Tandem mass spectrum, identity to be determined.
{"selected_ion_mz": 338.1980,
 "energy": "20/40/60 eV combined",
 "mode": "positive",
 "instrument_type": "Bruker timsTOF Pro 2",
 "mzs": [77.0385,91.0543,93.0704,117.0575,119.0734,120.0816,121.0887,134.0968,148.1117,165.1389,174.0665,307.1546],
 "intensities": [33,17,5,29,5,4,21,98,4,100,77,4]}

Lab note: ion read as [M+H]+, so M = 338.1980 - 1.0073 = 337.1907 Da.
Formula: C19H23N5O, +1.4 ppm, RDBE 11 (one of 24 candidates at 10 ppm).
Key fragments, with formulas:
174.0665 C9H8N3O+, loss of C10H16N2
165.1389 C10H17N2+, loss of C9H7N3O
134.0968 C9H12N+, loss of C10H12N4O
121.0887 C8H11N+, loss of C11H13N4O
117.0575 C8H7N+, loss of C11H17N4O
91.0543 C7H7+, loss of C12H17N5O; benzyl/tropylium
77.0385 C6H5+, loss of C13H19N5O; phenyl
What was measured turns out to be CN(Cc1cccc(N(C)C)c1)Cc1c(O)nnn1-c1ccccc1, i.e. C19H23N5O.
